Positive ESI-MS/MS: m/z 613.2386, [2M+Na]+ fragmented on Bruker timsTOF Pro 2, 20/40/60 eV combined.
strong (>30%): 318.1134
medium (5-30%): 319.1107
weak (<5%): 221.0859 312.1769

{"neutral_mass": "295.1242", "formula": "C15H21NO3S", "fragments": "318.1134 C15H21NNaO3S+"}
